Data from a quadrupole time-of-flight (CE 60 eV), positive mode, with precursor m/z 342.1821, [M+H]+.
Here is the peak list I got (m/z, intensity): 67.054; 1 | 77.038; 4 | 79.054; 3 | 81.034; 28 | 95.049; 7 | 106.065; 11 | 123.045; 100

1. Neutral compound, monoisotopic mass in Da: 341.1739
2. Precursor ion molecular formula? C19H24N3O3+
3. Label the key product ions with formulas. 123.045 C7H7O2+, 106.065 C7H8N+, 81.034 C5H5O+
4. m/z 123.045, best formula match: C7H7O2+
5. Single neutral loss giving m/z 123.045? C12H17N3O
6. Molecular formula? C19H23N3O3
7. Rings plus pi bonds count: 10
8. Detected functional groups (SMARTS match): amide; pyridine; piperazine; furan
9. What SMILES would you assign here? CCc1ccnc(C(=O)N2CCN(C(=O)c3cc(C)oc3C)CC2)c1
